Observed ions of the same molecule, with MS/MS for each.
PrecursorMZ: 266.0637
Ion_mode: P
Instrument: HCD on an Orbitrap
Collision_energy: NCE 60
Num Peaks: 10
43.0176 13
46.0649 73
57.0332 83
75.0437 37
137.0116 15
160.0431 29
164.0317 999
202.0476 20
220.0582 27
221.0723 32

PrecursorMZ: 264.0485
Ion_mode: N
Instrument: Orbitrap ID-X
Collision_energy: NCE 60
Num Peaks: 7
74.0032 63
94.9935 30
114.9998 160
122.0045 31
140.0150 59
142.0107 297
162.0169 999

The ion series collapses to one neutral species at 265.0564 from 266.0637 as [M+H]+, 265.0558 from 264.0485 as [M-H]-.
Molecular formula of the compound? C10H10F3NO4. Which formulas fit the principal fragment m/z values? from the [M+H]+ precursor, 164.0317 C6H5F3NO+, 75.0437 C3H7O2+, 57.0332 C3H5O+. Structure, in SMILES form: CC(O)(Cn1cc(C(F)(F)F)ccc1=O)C(=O)O. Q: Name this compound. 2-hydroxy-2-methyl-3-[2-oxo-5-(trifluoromethyl)-1,2-dihydropyridin-1-yl]propanoic acid.
